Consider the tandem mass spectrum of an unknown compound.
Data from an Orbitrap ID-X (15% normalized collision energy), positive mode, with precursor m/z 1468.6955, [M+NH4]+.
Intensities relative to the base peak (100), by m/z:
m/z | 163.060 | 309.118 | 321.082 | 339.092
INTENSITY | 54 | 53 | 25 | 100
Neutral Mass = 1450.6616
Precursor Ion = C68H110NO33+
Formula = C68H106O33
Groups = carboxylic acid; ester; alcohol; glycoside
Smiles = CC=C(C)C(=O)OC1C(OC(C)=O)C23C(O)OC4(CCC5C6(C)CCC(OC7OC(C(=O)O)C(O)C(OC8OC(CO)C(O)C(O)C8OC8OC(C)C(O)C(O)C8OC8OCC(O)C(O)C8O)C7OC7OC(CO)C(O)C(O)C7O)C(C)(C)C6CCC5(C)C4(C)CC2OC(C)=O)C3CC1(C)C
